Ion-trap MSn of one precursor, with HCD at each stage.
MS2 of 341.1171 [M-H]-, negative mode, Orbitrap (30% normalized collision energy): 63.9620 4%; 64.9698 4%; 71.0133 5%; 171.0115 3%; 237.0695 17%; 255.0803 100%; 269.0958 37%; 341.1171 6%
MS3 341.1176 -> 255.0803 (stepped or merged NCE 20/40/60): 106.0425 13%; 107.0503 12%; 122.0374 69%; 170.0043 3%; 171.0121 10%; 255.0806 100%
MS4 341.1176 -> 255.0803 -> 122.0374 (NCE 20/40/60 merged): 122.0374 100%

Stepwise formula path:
C15H21N2O5S- -(C4H6O2)-> C11H15N2O3S-
What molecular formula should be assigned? C15H22N2O5S. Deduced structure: COc1ccc(C)cc1S(=O)(=O)N1CCN(CCC(=O)O)CC1. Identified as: 3-[4-(2-methoxy-5-methylphenyl)sulfonylpiperazin-1-yl]propanoic acid.
